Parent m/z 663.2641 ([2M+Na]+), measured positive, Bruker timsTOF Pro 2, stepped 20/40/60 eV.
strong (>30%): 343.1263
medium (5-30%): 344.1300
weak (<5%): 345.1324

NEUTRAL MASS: 320.1372
FORMULA: C16H20N2O5
